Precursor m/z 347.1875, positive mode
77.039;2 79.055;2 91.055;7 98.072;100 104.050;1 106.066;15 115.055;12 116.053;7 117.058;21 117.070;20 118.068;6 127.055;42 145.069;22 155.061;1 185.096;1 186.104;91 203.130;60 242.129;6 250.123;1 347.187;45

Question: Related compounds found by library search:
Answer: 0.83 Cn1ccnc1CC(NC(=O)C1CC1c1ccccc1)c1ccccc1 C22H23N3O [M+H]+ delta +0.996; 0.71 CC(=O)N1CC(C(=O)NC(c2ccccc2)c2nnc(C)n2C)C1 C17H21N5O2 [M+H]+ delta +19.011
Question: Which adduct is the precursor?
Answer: [M+H]+
Question: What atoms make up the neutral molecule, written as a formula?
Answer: C21H22N4O
Question: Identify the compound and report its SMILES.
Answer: Cn1c(C)nnc1C(NC(=O)C1CC1c1ccccc1)c1ccccc1
Question: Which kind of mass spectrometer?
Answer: Bruker timsTOF Pro 2
Question: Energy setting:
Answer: stepped 20/40/60 eV
Question: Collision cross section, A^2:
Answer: 191.6
